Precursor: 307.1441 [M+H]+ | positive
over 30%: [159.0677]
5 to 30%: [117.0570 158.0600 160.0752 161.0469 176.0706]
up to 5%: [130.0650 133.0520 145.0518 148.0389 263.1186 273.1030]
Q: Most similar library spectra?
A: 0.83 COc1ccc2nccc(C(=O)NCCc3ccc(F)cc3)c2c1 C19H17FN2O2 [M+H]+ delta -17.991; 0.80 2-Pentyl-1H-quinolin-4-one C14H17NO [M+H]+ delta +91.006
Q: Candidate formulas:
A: C19H18N2O2 (0.0 ppm), C16H22ClF3 (+2.0 ppm), C11H22N4O4S (+2.1 ppm); 17 CHNOPSFCl formulas within 5 ppm
Q: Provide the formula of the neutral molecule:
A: C19H18N2O2
Q: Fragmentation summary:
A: 273.1030 C18H13N2O+, 263.1186 C17H15N2O+, 160.0752 C10H10NO+, 159.0677 C10H9NO+, 158.0600 C10H8NO+, 145.0518 C9H7NO+, 133.0520 C8H7NO+, 117.0570 C8H7N+
Q: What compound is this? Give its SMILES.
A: CCc1ccccc1NC(=O)c1ccnc2ccc(OC)cc12
Q: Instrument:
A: Orbitrap ID-X
Q: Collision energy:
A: 60% (normalized)
